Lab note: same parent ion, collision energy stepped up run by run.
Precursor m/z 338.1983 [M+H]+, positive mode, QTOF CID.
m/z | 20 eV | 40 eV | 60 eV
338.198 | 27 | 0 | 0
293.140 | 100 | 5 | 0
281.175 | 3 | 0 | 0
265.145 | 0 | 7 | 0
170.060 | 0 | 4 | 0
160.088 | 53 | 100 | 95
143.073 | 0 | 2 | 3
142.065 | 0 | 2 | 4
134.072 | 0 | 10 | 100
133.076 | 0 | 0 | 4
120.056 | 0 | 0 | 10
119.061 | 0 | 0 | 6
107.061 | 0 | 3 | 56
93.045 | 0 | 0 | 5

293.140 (C17H17N4O+) is most intense at low collision energy but is overtaken by 134.072 (C7H8N3+) at high collision energy.
Exercise: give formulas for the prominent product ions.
293.140 C17H17N4O+, 160.088 C9H10N3+, 134.072 C7H8N3+
Assigned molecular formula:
C19H23N5O
Any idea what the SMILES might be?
Cc1cc(C)n2cc(CNc3ccc(C(=O)N(C)C)c(C)c3)nc2n1
